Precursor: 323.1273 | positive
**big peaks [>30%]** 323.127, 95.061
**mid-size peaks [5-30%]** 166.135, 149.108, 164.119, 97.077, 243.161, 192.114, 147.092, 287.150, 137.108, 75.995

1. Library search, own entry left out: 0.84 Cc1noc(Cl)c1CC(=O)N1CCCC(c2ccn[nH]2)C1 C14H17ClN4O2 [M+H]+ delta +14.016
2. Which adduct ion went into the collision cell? [M+H]+
3. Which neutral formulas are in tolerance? C15H19ClN4O2 (+1.1 ppm), C9H21ClF2N4O4 (-5.9 ppm), C8H15F5N6O2 (+7.3 ppm); 59 CHNOPSFCl formulas within 10 ppm
4. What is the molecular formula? C15H19ClN4O2
5. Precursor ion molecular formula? C15H20ClN4O2+
6. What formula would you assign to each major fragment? 243.161 C14H19N4+; 192.114 C10H14N3O+; 166.135 C9H16N3+; 164.119 C9H14N3+; 149.108 C9H13N2+; 147.092 C9H11N2+; 97.077 C5H9N2+; 95.061 C5H7N2+
7. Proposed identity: 2-(5-chloro-3-methyl-1,2-oxazol-4-yl)-1-[3-(3-methyl-1H-pyrazol-5-yl)piperidin-1-yl]ethan-1-one
8. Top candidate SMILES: Cc1cc(C2CCCN(C(=O)Cc3c(C)noc3Cl)C2)[nH]n1
9. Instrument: Bruker timsTOF Pro 2
10. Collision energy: 20/40/60 eV combined
11. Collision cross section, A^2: 166.6
